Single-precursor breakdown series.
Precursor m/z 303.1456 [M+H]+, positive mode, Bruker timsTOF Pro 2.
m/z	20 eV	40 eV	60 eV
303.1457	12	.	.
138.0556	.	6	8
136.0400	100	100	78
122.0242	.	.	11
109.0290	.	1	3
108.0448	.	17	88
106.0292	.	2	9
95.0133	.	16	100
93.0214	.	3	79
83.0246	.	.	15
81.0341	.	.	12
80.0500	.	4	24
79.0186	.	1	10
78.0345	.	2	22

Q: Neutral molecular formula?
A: C15H18N4O3
Q: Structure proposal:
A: COc1ccc(C(=O)N2CCC(c3nc(C)no3)CC2)cn1
